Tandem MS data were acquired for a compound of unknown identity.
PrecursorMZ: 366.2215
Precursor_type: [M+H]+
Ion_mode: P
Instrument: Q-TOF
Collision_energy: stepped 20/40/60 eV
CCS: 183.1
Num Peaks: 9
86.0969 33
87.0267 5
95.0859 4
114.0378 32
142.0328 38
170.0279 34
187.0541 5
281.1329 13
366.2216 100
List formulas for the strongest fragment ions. 281.1329 C14H21N2O2S+, 170.0279 C7H8NO2S+, 142.0328 C6H8NOS+, 114.0378 C5H8NS+, 95.0859 C7H11+, 86.0969 C5H12N+. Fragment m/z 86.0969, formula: C5H12N+. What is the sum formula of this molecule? C19H31N3O2S. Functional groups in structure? amide; tertiary amine; piperidine; thiazole. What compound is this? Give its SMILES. Cc1sc(=O)n(CC(=O)NCC2(N3CCCCC3)CCCCC2)c1C. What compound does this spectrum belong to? 2-(4,5-dimethyl-2-oxo-2,3-dihydro-1,3-thiazol-3-yl)-N-{[1-(piperidin-1-yl)cyclohexyl]methyl}acetamide.
